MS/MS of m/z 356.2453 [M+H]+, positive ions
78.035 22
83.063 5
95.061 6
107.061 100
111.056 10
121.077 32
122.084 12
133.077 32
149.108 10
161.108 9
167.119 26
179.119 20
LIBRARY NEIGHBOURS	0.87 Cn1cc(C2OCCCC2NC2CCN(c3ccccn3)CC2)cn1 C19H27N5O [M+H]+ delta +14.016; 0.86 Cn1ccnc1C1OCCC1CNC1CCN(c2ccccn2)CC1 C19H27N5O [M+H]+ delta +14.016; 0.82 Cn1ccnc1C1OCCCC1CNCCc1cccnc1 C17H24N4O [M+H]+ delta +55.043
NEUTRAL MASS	355.2372
FORMULA	C20H29N5O
SMILES	Cn1ccnc1C1OCCCC1CNC1CCN(c2ccccn2)CC1
INSTRUMENT	Bruker timsTOF Pro 2
COLLISION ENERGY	60 eV
CCS	184.8
